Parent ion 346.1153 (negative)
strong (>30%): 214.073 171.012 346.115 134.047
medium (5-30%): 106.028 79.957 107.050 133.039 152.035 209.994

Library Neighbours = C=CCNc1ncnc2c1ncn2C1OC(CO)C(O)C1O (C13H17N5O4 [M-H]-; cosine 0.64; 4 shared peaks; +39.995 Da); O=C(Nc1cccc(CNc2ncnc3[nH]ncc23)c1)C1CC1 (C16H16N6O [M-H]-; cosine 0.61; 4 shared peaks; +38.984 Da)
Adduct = [M-H]-
Neutral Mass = 347.1230
Candidate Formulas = C15H17N5O5 (-1.1 ppm), C21H15F2N3 (-2.4 ppm), C16H13N9O (-5.0 ppm); 33 CHNOPSFCl formulas within 5 ppm
Formula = C15H17N5O5
Precursor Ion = C15H16N5O5-
Fragments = 214.073 C10H8N5O-, 134.047 C5H4N5-, 133.039 C5H3N5-
Rdbe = 10
Groups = alcohol; furan; imidazole; pyrimidine
Smiles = OCC1OC(n2cnc3c(NCc4ccco4)ncnc32)C(O)C1O
Name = Kinetin riboside
Main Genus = Cocos
Instrument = Orbitrap ID-X
Collision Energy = NCE 20/30/60 merged
